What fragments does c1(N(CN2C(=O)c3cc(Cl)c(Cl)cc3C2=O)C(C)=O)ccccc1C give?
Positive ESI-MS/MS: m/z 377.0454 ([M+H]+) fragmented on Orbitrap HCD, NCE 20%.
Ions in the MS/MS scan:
S (above 30% of base peak): m/z 120.0807 [C8H10N+], 162.0913 [C10H12NO+], 227.9613 [C9H4Cl2NO2+]
M (5-30%): m/z 335.0346 [C16H13Cl2N2O2+]
W (below 5%): m/z 317.0244 [C16H11Cl2N2O+], 377.0448 [C18H15Cl2N2O3+]
